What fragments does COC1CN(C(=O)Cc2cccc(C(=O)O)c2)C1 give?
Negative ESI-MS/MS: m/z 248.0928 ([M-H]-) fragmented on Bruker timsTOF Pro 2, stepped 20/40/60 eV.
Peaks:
m/z|intensity|label
81.022|3.0|C4H3NO-
91.055|15.2|C7H7-
117.034|6.8|C8H5O-
117.071|2.5|
145.066|3.4|C10H9O-
146.061|2.7|C9H8NO-
172.077|20.0|C11H10NO-
204.103|100.0|C12H14NO2-
248.093|70.8|C13H14NO4-
Ion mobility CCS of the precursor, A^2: 162.5
